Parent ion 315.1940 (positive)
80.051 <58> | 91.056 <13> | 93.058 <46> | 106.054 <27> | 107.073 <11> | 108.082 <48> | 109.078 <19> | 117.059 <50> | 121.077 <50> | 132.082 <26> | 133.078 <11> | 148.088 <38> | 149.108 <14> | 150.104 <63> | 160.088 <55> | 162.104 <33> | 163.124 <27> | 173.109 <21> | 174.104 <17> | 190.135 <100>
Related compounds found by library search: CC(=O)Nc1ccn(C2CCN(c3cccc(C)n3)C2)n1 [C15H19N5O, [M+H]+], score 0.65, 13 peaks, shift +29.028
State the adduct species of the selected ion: [M+H]+
Formula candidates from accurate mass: C10H24F2N6O3 (-3.4 ppm), C16H22N6O (+3.9 ppm), C15H29F3OS (-7.6 ppm); 21 CHNOPSFCl formulas within 10 ppm
Formula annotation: C16H22N6O
Connectivity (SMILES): CC(=O)Nc1ccn(C2CCN(c3nc(C)nc(C)c3C)C2)n1
What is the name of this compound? N-{1-[1-(2,5,6-trimethylpyrimidin-4-yl)pyrrolidin-3-yl]-1H-pyrazol-3-yl}acetamide
Which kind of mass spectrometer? Bruker timsTOF Pro 2
Which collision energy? 60 eV
CCS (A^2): 167.4
